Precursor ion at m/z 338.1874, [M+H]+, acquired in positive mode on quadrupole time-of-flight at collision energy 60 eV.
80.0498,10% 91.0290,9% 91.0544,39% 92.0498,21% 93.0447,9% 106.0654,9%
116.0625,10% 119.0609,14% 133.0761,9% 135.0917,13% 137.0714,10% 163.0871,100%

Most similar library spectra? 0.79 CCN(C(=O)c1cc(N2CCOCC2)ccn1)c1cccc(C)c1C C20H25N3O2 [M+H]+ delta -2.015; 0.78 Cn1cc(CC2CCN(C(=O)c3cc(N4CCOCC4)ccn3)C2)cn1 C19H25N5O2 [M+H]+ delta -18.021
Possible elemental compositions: C20H23N3O2 (+3.3 ppm), C12H28ClN7S (-4.2 ppm), C10H21F2N9O2 (+4.4 ppm), C17H27N3O2S (-6.7 ppm), C17H24F5N (-8.2 ppm); 28 CHNOPSFCl formulas within 10 ppm
Composition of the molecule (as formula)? C20H23N3O2
The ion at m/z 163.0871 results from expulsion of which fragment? C11H13NO
Notable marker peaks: 91.0544 = benzyl/tropylium
Connectivity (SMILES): CC1Cc2ccccc2CN1C(=O)c1cc(N2CCOCC2)ccn1
